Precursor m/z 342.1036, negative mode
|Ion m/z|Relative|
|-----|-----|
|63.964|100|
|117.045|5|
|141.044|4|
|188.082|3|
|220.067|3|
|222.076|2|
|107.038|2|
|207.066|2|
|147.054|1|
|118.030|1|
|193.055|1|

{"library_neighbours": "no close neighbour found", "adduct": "[M-H]-", "formula": "C16H17N5O2S", "fragments": "63.964 O2S-", "smiles": "O=S1(=O)CC(CCNc2ncnc3c2cnn3-c2ccccc2)C1", "name": "3-[2-({1-phenyl-1H-pyrazolo[3,4-d]pyrimidin-4-yl}amino)ethyl]-1lambda6-thietane-1,1-dione", "instrument": "Bruker timsTOF Pro 2", "collision_energy": "60 eV", "ccs": "185.2"}
